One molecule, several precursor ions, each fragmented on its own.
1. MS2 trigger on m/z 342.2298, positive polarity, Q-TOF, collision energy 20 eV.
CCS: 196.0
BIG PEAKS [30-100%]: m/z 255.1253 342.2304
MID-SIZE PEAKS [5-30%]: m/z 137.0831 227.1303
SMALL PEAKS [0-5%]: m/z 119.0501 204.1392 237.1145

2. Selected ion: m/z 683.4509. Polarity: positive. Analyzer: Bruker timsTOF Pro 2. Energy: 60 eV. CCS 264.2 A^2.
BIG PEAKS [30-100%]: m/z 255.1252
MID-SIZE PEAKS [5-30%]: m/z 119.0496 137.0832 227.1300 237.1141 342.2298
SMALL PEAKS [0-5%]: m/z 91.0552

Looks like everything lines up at 341.2225 from 342.2298 as [M+H]+, 341.2218 from 683.4509 as [2M+H]+ neutral.
Empirical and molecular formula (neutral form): C19H27N5O
Main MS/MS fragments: from the [2M+H]+ precursor, 342.2298 C19H28N5O+; 255.1252 C14H15N4O+; 227.1300 C13H15N4+; 137.0832 C6H9N4+; 119.0496 C8H7O+
SMILES: CCN(Cc1ccc(C(=O)N2CCC(c3nnc[nH]3)C2)cc1)C(C)C
